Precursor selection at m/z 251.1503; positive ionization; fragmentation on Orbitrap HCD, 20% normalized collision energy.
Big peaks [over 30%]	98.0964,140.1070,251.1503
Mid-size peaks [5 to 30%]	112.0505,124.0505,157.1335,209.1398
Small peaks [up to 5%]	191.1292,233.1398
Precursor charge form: [M+H]+
Molecular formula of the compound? C12H18N4O2
Which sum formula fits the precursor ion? C12H19N4O2+
Exercise: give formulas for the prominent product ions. 157.1335 C8H17N2O+, 140.1070 C8H14NO+, 98.0964 C6H12N+
m/z 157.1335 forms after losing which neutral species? C4H2N2O
What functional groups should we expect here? amide, piperidine, imidazole
Elucidated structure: CC(=O)N1CCC(NC(=O)c2cnc[nH]2)C(C)C1
